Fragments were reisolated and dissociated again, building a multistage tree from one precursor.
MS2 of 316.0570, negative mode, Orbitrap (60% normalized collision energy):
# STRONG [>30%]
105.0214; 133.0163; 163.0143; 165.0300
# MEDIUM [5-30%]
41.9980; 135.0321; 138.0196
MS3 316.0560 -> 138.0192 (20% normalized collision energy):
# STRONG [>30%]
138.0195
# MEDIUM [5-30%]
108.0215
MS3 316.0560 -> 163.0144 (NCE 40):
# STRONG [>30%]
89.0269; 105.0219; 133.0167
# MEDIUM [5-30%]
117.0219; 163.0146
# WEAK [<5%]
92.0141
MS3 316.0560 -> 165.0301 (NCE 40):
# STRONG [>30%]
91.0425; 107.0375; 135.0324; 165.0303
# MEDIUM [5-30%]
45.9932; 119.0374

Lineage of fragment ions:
C14H10N3O6- -(C8H6N2O3)-> C6H4NO3-
C14H10N3O6- -(C7H7NO3)-> C7H3N2O3-
C14H10N3O6- -(C7H5NO3)-> C7H5N2O3-
ADDUCT	[M-H]-
FORMULA	C14H11N3O6
NAME	Neuraminidase-IN-1
SMILES	O=C(NN=Cc1ccc(O)c([N+](=O)[O-])c1)c1cc(O)cc(O)c1
